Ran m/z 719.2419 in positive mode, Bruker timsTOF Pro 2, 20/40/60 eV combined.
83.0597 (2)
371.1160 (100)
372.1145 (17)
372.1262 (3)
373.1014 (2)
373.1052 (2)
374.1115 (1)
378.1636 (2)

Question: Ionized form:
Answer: [2M+Na]+
Question: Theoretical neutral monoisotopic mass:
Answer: 348.1256
Question: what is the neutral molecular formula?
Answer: C16H20N4O3S
Question: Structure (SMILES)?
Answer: Cn1cnc(S(=O)(=O)N2CCN(C(=O)Cc3ccccc3)CC2)c1
